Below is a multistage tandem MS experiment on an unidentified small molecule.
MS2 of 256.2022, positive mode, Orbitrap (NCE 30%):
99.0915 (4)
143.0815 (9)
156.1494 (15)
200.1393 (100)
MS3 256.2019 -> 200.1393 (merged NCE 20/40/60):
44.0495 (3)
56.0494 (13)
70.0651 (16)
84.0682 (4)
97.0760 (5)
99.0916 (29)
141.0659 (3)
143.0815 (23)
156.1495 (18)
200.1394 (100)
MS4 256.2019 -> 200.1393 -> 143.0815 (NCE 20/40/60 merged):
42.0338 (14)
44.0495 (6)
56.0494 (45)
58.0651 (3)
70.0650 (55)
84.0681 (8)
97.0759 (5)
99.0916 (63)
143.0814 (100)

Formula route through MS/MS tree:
C13H26N3O2+ -(C4H8)-> C9H18N3O2+ -(C3H7N)-> C6H11N2O2+
Q: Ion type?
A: [M+H]+
Q: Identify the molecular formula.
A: C13H25N3O2
Q: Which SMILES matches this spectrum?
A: CC(C)(C)OC(=O)N1CCN(CC2CNC2)CC1
